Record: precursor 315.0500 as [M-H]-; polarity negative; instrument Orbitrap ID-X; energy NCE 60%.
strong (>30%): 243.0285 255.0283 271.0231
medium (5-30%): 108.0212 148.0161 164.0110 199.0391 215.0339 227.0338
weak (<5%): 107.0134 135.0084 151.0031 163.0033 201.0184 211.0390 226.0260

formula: C16H12O7
rdbe: 11
smiles: COc1c(-c2ccc(O)c(O)c2)oc2cc(O)cc(O)c2c1=O
name: 3-O-Methylquercetin
reported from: Cistus laurifolius, Vitex polygama, Vellozia streptophylla, among others
